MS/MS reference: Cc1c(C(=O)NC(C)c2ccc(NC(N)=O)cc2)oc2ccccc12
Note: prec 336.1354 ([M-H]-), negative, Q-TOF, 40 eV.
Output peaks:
#Ion m/z;Abundance
96.043;3
103.055;67
118.067;6
131.050;100
161.075;2
CCS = 191.1
